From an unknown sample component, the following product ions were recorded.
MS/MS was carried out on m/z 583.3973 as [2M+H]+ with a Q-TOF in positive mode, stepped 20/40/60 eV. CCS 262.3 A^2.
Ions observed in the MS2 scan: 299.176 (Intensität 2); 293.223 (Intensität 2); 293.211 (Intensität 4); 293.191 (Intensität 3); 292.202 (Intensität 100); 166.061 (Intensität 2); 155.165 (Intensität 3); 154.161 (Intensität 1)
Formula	C16H25N3O2
Smiles	Cc1nc(C(=O)N2CCC(CCC(C)C)CC2)cc(=O)[nH]1
